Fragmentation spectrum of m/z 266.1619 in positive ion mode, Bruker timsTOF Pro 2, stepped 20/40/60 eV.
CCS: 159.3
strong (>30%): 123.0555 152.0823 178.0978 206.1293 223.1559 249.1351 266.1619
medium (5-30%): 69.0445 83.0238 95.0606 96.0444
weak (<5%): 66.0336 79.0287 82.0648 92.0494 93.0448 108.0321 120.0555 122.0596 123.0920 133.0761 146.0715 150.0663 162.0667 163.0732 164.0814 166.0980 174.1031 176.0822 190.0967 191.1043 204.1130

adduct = [M+H]+
precursor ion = C12H20N5O2+
fragments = 249.1351 C12H17N4O2+, 206.1293 C11H16N3O+, 152.0823 C7H10N3O+
formula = C12H19N5O2
smiles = COc1cc(C)nc(N2CCC(NC(N)=O)CC2)n1
